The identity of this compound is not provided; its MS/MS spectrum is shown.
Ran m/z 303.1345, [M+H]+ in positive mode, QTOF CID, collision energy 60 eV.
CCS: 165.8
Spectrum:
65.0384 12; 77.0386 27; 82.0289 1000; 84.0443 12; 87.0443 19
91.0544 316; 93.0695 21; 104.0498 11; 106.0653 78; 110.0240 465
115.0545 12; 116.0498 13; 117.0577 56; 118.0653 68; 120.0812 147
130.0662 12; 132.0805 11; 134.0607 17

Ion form [M+H]+; neutral M computed as 303.1345 - 1.0073 = 302.1272.
We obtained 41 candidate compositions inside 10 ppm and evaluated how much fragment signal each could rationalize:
C9H18N8O2S -0.4 ppm, 100%
C16H18N2O4 +1.9 ppm, 100%
C10H19N6O3P +5.3 ppm, 100%
C14H15FN6O -6.3 ppm, 100%
Rather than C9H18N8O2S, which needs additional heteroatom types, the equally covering C16H18N2O4 is selected (+1.9 ppm, RDBE 9).
Formulas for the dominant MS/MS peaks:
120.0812 C8H10N+, loss of C8H9NO4
110.0240 C5H4NO2+, loss of C11H15NO2
106.0653 C7H8N+, loss of C9H11NO4
91.0544 C7H7+, loss of C9H12N2O4
82.0289 C4H4NO+, loss of C12H15NO3
Annotated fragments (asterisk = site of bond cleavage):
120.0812 *CN(*)c1ccccc1C
110.0240 *C(=O)c1cc(C)no1
106.0653 *N(*)c1ccccc1C
91.0544 *c1ccccc1C
Result: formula C16H18N2O4, SMILES COC(=O)CCN(C(=O)c1cc(C)no1)c1ccccc1C
